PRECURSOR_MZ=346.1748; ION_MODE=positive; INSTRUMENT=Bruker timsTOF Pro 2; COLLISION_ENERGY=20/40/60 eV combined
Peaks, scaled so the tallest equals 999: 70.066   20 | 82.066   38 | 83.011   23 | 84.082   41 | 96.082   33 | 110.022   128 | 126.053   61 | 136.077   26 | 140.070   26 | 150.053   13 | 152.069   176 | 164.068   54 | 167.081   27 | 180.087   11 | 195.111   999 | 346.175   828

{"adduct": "[M+H]+", "precursor_ion": "C16H23F3N3O2+", "formula": "C16H22F3N3O2", "rdbe": "6", "groups": "amide; methoxy; tertiary amine; benzene ring; trifluoromethyl", "name": "N-(3-methoxyphenyl)-2-[4-(2,2,2-trifluoroethyl)-1,4-diazepan-1-yl]acetamide", "smiles": "COc1cccc(NC(=O)CN2CCCN(CC(F)(F)F)CC2)c1"}
